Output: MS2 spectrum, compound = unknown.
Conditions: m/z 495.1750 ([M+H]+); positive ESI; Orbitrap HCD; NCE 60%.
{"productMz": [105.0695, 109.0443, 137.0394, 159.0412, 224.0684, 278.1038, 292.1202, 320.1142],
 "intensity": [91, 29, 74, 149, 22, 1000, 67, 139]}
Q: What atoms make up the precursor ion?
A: C25H22F3N6O2+
Q: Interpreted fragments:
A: 320.1142 C17H14N5O2+; 278.1038 C15H12N5O+
Q: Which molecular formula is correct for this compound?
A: C25H21F3N6O2
Q: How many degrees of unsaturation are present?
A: 17
Q: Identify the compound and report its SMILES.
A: COc1ccc(-c2cc3c4nnc(CCC(=O)NCc5ccccc5C(F)(F)F)n4ccn3n2)cc1
